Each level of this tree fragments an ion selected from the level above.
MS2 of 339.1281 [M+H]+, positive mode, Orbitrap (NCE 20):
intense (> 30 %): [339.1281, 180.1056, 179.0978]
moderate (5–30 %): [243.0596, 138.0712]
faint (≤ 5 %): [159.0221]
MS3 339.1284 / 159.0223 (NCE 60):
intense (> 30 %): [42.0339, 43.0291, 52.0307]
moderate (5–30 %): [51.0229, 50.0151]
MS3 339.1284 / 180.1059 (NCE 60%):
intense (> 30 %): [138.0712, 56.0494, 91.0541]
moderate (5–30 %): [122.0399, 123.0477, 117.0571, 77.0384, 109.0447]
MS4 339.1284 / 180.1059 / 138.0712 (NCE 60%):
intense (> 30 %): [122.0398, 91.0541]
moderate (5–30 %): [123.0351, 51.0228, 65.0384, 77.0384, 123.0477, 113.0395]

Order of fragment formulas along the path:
C15H20FN4O2S+, minus C10H13FN2 gives C5H7N2O2S+
- Molecular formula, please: C15H19FN4O2S
- Annotated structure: c1c(S(=O)(=O)N2CCN(c3ccccc3F)CC2)c(C)nn1C
